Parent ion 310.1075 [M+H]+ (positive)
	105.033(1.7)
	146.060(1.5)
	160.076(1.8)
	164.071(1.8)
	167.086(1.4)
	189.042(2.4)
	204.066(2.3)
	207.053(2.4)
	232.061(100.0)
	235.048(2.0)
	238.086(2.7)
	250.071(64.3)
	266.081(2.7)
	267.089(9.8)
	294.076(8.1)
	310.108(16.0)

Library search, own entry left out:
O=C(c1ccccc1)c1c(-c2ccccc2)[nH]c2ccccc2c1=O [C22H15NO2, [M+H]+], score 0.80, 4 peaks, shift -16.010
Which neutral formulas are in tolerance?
C9H17FN5O4P (0.0 ppm), C18H15NO4 (+0.4 ppm), C13H16ClN5O2 (+3.1 ppm); 23 CHNOPSFCl formulas within 5 ppm
What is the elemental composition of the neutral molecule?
C18H15NO4
Neutral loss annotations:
C6H6 (benzene) to 232.061
Suggested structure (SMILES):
COc1cc(OC)c2c(=O)c(C(=O)c3ccccc3)c[nH]c2c1
Known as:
3-benzoyl-5,7-dimethoxyquinolin-4-ol
Instrument:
Orbitrap ID-X
Which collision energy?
NCE 45%
